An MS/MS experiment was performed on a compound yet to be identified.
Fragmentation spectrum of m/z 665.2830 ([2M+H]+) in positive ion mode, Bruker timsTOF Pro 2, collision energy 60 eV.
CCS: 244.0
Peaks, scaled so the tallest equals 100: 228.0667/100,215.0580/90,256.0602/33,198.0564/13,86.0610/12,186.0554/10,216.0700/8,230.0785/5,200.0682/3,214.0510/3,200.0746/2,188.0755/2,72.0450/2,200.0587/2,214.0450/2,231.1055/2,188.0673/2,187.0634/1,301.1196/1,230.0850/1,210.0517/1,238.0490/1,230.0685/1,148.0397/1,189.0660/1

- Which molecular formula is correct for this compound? C17H20N2O5
- Molecular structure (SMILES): CCNC(=O)COc1cccc(NC(=O)c2ccc(COC)o2)c1
